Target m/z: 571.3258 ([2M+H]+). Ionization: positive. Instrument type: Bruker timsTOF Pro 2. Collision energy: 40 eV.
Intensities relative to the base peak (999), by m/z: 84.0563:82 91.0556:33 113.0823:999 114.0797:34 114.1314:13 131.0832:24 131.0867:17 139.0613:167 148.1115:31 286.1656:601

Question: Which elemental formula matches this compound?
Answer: C15H19N5O
Question: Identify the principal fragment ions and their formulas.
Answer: 286.1656 C15H20N5O+, 148.1115 C10H14N+, 139.0613 C5H7N4O+, 113.0823 C4H9N4+, 91.0556 C7H7+, 84.0563 C3H6N3+
Question: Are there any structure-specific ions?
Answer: 91.0556 = benzyl/tropylium
Question: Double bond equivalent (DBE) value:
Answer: 9
Question: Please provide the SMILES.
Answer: c1ccc(C2CC(NC(=O)NCc3ncnn3C)C2)cc1
Question: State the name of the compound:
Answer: 1-[(1-methyl-1H-1,2,4-triazol-5-yl)methyl]-3-(3-phenylcyclobutyl)urea
